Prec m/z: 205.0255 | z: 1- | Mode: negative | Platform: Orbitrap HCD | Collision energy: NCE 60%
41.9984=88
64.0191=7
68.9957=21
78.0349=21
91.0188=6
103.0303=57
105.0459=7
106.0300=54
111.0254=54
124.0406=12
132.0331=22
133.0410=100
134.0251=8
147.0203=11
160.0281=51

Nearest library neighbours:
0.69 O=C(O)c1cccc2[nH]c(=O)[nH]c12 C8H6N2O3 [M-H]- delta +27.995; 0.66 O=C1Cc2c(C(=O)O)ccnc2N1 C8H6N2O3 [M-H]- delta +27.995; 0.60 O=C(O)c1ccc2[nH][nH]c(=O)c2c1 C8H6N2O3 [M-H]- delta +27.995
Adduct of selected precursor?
[M-H]-
What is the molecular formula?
C9H6N2O4
Which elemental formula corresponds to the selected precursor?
C9H5N2O4-
Peaks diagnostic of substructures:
41.9984 = cyanate
SMILES:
O=C(O)CN1C(=O)c2ccncc2C1=O
